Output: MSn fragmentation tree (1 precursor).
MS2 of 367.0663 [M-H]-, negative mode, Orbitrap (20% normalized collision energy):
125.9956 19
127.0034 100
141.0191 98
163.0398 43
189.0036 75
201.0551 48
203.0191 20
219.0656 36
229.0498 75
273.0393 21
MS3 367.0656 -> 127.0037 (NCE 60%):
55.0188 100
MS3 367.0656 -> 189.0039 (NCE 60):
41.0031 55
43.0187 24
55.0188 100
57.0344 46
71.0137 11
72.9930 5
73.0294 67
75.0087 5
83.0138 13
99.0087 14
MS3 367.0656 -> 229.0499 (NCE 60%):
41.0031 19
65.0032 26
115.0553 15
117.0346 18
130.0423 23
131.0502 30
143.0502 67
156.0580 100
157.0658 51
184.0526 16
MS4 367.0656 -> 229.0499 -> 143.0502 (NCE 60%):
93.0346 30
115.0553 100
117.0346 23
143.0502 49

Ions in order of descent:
C16H15O10- -(C11H12O6)-> C5H3O4-
C16H15O10- -(C10H10O3)-> C6H5O7-
C16H15O10- -(C3H6O6)-> C13H9O4- -(C3H2O3)-> C10H7O-
Formula	C16H16O10
Class	Cinnamic acids and derivatives / Hydroxycinnamic acids and derivatives
Smiles	COC(=O)C(O)(CC(=O)O)C(OC(=O)C=Cc1ccc(O)cc1)C(=O)O
